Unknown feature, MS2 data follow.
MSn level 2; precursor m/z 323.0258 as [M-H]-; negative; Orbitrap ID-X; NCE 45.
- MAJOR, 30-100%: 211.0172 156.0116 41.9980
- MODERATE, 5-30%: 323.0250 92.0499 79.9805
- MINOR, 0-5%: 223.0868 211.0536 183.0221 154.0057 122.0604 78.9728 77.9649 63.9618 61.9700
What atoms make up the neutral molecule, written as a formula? C14H13ClN2O3S. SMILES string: NS(=O)(=O)c1ccc(CNC(=O)c2ccccc2Cl)cc1.
